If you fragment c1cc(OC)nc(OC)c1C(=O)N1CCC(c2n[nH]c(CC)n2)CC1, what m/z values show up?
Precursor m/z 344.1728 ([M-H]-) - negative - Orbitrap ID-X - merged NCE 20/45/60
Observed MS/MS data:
(41.9980 12), (109.0162 5), (123.0318 6), (124.0396 4), (137.0110 4), (150.1028 10), (167.0452 5), (344.1724 100)
